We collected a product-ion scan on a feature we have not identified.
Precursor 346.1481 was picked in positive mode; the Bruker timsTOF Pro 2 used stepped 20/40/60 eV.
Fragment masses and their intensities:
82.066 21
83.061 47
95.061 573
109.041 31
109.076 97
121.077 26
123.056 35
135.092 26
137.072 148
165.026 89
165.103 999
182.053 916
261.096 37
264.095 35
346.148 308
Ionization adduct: [M+H]+. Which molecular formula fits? C17H17F2N5O. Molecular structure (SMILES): Cn1cc(C2OCCCC2Nc2ncnc3cc(F)c(F)cc23)cn1.
